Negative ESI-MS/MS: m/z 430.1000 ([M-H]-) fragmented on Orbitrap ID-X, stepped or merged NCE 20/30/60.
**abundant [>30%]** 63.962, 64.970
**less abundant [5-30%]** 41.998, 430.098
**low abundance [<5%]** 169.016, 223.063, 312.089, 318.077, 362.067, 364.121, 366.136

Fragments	366.136 C21H21ClN3O-; 41.998 CNO-
Diagnostic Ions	41.998 = cyanate
Formula	C21H22ClN3O3S
Rdbe	12
Groups	amide, aniline nitrogen, sulfonamide, benzene ring, indole, aryl chloride
Smiles	O=C(NCCc1c[nH]c2ccccc12)c1ccc(Cl)c(N2CCCCS2(=O)=O)c1
